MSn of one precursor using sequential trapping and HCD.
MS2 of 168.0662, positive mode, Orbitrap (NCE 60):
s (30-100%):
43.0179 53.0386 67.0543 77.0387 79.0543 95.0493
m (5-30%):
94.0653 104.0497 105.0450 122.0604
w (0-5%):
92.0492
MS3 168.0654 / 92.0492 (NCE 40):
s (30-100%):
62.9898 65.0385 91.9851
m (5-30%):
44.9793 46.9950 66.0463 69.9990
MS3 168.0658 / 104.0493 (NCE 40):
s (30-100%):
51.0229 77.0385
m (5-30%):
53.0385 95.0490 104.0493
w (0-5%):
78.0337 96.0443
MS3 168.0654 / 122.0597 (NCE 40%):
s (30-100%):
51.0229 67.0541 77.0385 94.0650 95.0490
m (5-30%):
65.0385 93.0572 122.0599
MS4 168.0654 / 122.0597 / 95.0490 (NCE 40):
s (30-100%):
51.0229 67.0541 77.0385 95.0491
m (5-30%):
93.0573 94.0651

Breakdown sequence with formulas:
C8H10NO3+, minus C2H4O3 gives C6H6N+
C8H10NO3+, minus CH4O3 gives C7H6N+
C8H10NO3+, minus CH2O2 gives C7H8NO+, minus CHN gives C6H7O+
1. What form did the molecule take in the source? [M+H]+
2. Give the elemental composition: C8H9NO3
3. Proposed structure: Cc1cc(=O)[nH]c(C)c1C(=O)O
